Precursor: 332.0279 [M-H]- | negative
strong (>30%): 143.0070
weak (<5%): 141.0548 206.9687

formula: C12H13ClFN3O3S
fragments: 206.9687 C7H5ClFO2S-, 143.0070 C7H5ClF-
smiles: n1nc(O)n(CCC)c1S(=O)(=O)Cc1ccc(F)cc1Cl
name: 5-[(2-chloro-4-fluorophenyl)methanesulfonyl]-4-propyl-4H-1,2,4-triazol-3-ol
instrument: Bruker timsTOF Pro 2
collision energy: 40 eV
ccs: 166.4
